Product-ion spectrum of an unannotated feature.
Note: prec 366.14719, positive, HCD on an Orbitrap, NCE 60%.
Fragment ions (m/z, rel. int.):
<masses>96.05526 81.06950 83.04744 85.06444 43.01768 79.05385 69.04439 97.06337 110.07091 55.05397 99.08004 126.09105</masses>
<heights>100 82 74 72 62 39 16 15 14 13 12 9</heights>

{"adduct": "[M+H]+", "fragments": "96.05526 C4H6N3+, 85.06444 C5H9O+, 83.04744 C3H5N3+, 81.06950 C6H9+, 43.01768 C2H3O+", "formula": "C17H23N3O4S", "rdbe": "8", "groups": "aniline nitrogen, sulfonamide, benzene ring, pyrazole", "smiles": "O=S(=O)(CCOc1ccccc1)Nc1cnn(CC2CCCCO2)c1"}
